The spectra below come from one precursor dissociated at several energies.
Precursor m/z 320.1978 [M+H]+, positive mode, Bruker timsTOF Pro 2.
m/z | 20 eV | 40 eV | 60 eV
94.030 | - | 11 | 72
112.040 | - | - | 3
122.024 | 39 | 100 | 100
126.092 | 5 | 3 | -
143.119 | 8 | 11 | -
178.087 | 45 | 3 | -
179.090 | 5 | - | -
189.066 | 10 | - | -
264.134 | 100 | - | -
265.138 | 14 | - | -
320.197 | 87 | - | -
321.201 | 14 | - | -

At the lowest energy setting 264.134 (C13H18N3O3+) is the base peak; at the highest, 122.024 (C6H4NO2+) is.
1. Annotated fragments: 264.134 C13H18N3O3+; 189.066 C10H9N2O2+; 178.087 C10H12NO2+; 143.119 C7H15N2O+; 122.024 C6H4NO2+; 94.030 C5H4NO+
2. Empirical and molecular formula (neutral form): C17H25N3O3
3. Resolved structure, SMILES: CC(C)COc1ncccc1C(=O)N1CC2OCCN(C)C2C1
